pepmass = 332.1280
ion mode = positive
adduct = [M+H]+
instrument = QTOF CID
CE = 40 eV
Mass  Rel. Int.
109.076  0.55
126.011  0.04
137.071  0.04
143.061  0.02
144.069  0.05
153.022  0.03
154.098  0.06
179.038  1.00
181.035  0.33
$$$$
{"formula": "C16H18ClN5O", "groups": "amide; benzene ring; imidazole; pyrazole; aryl chloride", "smiles": "Cc1n[nH]c(C)c1CC(=O)NC(C)c1nc2cc(Cl)ccc2[nH]1", "name": "N-[1-(5-chloro-1H-1,3-benzodiazol-2-yl)ethyl]-2-(3,5-dimethyl-1H-pyrazol-4-yl)acetamide"}
